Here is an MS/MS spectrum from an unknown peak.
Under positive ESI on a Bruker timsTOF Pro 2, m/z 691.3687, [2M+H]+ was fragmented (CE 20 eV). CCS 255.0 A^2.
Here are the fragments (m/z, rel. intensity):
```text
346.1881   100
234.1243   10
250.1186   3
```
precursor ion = C34H47N10O6+
formula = C17H23N5O3
smiles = CCN1C(=O)CC(C(=O)Nc2c(C)noc2C)C1c1cnn(C)c1C
